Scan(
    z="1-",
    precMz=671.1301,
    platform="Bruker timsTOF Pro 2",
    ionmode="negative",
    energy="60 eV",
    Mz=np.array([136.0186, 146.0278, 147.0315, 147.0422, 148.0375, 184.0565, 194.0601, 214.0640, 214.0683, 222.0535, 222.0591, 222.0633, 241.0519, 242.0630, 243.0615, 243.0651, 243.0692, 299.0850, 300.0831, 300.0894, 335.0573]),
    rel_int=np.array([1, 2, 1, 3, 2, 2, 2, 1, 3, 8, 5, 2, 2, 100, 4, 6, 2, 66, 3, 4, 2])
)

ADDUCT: [2M-H]-
FORMULA: C16H14ClFN2O3
RDBE: 10
GROUPS: amide; phenol; benzene ring; aryl fluoride; aryl chloride
SMILES: O=C(NC)c1cc(NC(=O)Cc2ccc(O)cc2Cl)ccc1F
NAME: 5-[2-(2-chloro-4-hydroxyphenyl)acetamido]-2-fluoro-N-methylbenzamide
